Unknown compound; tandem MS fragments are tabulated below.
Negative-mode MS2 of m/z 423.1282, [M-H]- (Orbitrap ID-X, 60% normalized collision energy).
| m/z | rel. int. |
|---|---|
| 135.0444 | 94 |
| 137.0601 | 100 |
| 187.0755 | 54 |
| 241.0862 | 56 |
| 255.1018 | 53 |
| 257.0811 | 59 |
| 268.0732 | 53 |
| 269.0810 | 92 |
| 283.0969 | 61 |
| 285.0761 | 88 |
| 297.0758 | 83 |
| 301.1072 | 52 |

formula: C20H24O10
smiles: CC1=CC(=O)C(O)C2(C)C1CC1OC(=O)C(O)C3(O)C4(CO4)C(O)C4(O)OCC13C42
name: Pasakbumin b
main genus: Eurycoma
